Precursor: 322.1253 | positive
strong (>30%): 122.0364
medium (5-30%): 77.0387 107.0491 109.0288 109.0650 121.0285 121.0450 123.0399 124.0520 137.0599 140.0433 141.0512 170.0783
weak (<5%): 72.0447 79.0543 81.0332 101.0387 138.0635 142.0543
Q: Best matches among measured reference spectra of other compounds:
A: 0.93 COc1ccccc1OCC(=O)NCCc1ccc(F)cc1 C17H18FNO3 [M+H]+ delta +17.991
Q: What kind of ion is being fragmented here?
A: [M+H]+
Q: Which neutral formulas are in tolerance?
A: C17H17F2NO3 (+1.2 ppm), C13H24NO4PS (+5.2 ppm), C9H22ClF2N5OS (-6.7 ppm); 46 CHNOPSFCl formulas within 10 ppm
Q: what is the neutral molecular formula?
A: C17H17F2NO3
Q: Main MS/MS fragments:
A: 141.0512 C8H7F2+, 137.0599 C8H9O2+, 124.0520 C7H8O2+, 122.0364 C7H6O2+, 121.0285 C7H5O2+
Q: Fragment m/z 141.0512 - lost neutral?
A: C9H11NO3
Q: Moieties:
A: amide; methoxy; benzene ring; aryl fluoride
Q: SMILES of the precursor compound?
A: COc1ccccc1OCC(=O)NCCc1cc(F)cc(F)c1
Q: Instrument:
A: Bruker timsTOF Pro 2
Q: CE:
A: 40 eV
Q: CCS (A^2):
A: 170.8
